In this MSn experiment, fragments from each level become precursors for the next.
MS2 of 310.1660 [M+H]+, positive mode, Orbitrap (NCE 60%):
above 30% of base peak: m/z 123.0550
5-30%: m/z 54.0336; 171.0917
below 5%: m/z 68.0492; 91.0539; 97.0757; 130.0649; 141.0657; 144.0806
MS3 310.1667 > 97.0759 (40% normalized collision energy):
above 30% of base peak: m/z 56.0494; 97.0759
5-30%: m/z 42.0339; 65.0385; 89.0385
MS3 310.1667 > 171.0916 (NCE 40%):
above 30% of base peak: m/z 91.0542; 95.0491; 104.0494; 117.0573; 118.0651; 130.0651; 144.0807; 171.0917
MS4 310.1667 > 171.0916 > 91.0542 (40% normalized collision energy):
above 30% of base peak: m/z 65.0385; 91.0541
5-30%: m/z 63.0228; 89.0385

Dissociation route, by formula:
C17H20N5O+ -(C12H11N3O)-> C5H9N2+
C17H20N5O+ -(C6H9N3O)-> C11H11N2+
{"formula": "C17H19N5O", "smiles": "Cc1cc(C(=O)NCCc2ccn(-c3ccccc3)n2)n(C)n1"}
